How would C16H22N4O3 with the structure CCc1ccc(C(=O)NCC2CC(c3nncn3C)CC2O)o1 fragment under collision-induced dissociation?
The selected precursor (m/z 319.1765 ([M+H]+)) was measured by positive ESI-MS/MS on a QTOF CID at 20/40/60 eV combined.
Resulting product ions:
medium, 5-30% at m/z 147.0796.
strong, above 30% of base peak at m/z 319.1770 [C16H23N4O3+]	123.0451 [C7H7O2+]	301.1670 [C16H21N4O2+]	162.1034 [C9H12N3+]	205.1093 [C10H13N4O+].
